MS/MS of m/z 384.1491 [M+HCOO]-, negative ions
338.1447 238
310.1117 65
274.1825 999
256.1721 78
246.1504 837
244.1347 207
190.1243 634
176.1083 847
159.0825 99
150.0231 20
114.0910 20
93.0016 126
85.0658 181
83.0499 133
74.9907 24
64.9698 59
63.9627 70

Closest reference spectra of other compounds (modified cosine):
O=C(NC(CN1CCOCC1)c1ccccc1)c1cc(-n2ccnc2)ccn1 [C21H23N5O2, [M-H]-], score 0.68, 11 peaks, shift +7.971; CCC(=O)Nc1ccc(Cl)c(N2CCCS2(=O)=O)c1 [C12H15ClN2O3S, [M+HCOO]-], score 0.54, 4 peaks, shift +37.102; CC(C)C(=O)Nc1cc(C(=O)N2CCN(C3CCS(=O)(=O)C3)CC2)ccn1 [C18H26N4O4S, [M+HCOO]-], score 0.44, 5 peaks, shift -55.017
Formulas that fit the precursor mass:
C17H25NO4S (+1.4 ppm), C15H27F2NOS2 (+2.0 ppm), C10H19F6N5O (+4.5 ppm); 41 CHNOPSFCl formulas within 10 ppm
Elemental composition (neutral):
C17H25NO4S
Which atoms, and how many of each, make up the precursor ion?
C18H26NO6S-
Functional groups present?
amide; sulfone; alcohol; benzene ring
Structure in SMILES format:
CCc1ccc(CCC(=O)NCC2(O)CCS(=O)(=O)CC2)cc1
Instrument:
Bruker timsTOF Pro 2
Collision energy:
40 eV
CCS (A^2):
191.8
